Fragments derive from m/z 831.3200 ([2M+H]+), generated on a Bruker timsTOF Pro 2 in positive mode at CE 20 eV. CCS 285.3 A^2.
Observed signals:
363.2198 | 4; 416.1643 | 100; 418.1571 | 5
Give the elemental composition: C21H25N3O4S. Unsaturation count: 11.
